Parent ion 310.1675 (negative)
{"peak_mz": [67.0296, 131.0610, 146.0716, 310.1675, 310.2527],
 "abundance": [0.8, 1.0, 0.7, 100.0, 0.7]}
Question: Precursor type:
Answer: [M-H]-
Question: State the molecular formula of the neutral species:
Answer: C17H21N5O
Question: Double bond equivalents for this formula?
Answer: 10
Question: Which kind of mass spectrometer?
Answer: Orbitrap ID-X
Question: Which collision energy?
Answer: NCE 20%
